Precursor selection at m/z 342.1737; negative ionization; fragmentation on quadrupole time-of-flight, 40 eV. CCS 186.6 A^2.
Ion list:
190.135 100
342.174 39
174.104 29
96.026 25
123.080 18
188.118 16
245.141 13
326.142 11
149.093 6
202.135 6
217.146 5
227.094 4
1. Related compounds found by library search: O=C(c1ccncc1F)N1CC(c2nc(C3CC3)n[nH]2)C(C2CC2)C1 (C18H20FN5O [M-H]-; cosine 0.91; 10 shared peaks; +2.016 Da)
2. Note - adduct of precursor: [M-H]-
3. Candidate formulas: C18H22FN5O (+0.4 ppm), C20H26ClN3 (-1.6 ppm), C17H27ClFN3O (-4.9 ppm); 36 CHNOPSFCl formulas within 10 ppm
4. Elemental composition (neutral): C18H22FN5O
5. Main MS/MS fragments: 190.135 C11H16N3-, 188.118 C11H14N3-, 174.104 C10H12N3-, 123.080 C8H11O-, 96.026 C5H3FN-
6. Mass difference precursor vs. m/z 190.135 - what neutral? C7H5FN2O
7. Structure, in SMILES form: CC(C)c1n[nH]c(C2CN(C(=O)c3ccncc3F)CC2C2CC2)n1
